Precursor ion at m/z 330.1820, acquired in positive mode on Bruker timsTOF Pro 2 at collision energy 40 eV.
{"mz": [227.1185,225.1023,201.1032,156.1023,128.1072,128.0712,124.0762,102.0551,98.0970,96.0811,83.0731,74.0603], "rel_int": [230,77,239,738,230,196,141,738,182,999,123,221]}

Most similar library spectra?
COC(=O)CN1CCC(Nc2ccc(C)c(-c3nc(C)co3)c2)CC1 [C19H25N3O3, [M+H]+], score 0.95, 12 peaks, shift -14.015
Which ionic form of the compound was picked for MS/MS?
[M+H]+
Candidate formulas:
C13H26F3N3OS (-0.4 ppm), C18H23N3O3 (+2.4 ppm), C13H21F2N7O (-8.6 ppm), C12H28ClN3O5 (+9.0 ppm); 36 CHNOPSFCl formulas within 10 ppm
Which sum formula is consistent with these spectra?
C18H23N3O3
Which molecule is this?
methyl 2-(4-{[2-methyl-5-(1,3-oxazol-2-yl)phenyl]amino}piperidin-1-yl)acetate
Identify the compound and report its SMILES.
COC(=O)CN1CCC(Nc2cc(-c3ncco3)ccc2C)CC1
